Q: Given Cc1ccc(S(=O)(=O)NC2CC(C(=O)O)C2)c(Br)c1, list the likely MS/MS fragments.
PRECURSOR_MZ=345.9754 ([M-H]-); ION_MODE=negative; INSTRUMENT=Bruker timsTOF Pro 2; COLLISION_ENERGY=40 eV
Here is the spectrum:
intense (over 30%) | 78.919	247.939
moderate (5 to 30%) | 77.967	142.880	232.928
faint (up to 5%) | 301.987
Ion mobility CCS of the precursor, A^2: 166.2
